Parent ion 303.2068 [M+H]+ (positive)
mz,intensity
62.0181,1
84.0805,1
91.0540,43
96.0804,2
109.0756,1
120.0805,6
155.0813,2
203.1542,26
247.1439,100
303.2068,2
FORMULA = C18H26N2O2
NAME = tert-butyl 2-benzyl-2,6-diazaspiro[3.4]octane-6-carboxylate
SMILES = CC(C)(C)OC(=O)N1CCC2(CN(Cc3ccccc3)C2)C1
INSTRUMENT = Orbitrap ID-X
COLLISION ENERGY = NCE 30
